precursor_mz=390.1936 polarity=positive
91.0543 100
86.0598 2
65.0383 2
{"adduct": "[M+H]+", "neutral_mass": "389.1852", "candidate_formulas": "C11H26ClF2N9O2 (-0.7 ppm), C16H25F2N5O4 (-2.9 ppm), C22H23N5O2 (+3.0 ppm), C12H29F2N7OS2 (+5.2 ppm), C21H27NO6 (+6.4 ppm); 79 CHNOPSFCl formulas within 10 ppm", "formula": "C22H23N5O2", "groups": "amide, nitrile, benzene ring, morpholine, pyrazole", "smiles": "Cc1nn(Cc2ccccc2)c(C)c1C1COCCN1C(=O)c1ccc(C#N)[nH]1", "instrument": "Bruker timsTOF Pro 2", "collision_energy": "60 eV", "ccs": "200.5"}
